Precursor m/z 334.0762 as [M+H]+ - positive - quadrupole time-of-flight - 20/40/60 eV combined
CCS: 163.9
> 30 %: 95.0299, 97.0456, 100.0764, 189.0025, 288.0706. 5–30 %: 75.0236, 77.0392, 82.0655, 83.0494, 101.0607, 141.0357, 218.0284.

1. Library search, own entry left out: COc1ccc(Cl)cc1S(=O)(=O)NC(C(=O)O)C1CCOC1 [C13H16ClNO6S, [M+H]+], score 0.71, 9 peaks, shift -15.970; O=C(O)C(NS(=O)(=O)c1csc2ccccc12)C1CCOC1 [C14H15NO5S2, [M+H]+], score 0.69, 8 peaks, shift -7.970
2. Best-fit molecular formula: C13H16FNO6S
3. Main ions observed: 288.0706 C12H15FNO4S+; 189.0025 C7H6FO3S+; 101.0607 C5H9O2+; 100.0764 C5H10NO+; 97.0456 C6H6F+; 95.0299 C6H4F+; 83.0494 C5H7O+; 82.0655 C5H8N+
4. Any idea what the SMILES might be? COc1ccc(F)cc1S(=O)(=O)NC(C(=O)O)C1CCOC1
5. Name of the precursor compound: 2-(5-fluoro-2-methoxybenzenesulfonamido)-2-(oxolan-3-yl)acetic acid
